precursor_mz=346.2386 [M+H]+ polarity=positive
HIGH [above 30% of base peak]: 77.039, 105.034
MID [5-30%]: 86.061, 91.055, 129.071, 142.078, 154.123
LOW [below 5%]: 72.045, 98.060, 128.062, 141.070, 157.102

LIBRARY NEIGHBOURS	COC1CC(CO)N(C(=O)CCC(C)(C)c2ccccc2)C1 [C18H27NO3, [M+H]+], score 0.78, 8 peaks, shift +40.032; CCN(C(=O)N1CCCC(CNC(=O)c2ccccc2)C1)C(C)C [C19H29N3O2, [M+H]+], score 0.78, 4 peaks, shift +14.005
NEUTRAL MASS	345.2304
FORMULA	C21H31NO3
PRECURSOR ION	C21H32NO3+
SMILES	CC(C)(CCC(=O)N1CCOCC1C1CCCC1O)c1ccccc1
INSTRUMENT	Bruker timsTOF Pro 2
COLLISION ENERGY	60 eV
CCS	182.1
